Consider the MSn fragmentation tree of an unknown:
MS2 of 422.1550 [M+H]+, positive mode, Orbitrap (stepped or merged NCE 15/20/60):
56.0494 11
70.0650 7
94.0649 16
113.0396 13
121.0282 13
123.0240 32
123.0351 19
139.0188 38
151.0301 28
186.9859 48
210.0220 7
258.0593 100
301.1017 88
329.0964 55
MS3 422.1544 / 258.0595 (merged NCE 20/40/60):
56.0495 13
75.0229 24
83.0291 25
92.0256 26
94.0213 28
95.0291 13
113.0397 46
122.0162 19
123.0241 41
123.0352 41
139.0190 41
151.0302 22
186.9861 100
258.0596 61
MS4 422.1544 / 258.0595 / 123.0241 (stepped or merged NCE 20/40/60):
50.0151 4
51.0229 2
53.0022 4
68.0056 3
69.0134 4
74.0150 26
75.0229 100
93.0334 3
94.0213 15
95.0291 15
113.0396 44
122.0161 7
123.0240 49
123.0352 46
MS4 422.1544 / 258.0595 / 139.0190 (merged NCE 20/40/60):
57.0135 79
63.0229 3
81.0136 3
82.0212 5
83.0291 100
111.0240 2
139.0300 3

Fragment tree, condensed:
C20H25FN3O4S+, minus C9H12N2O gives C11H13FNO3S+, minus C4H9NO2S gives C7H4FO+
formula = C20H24FN3O4S
smiles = c1cccc(NC(=O)C(C)NC(=O)c2ccc(F)c(S(=O)(=O)N(CC)CC)c2)c1
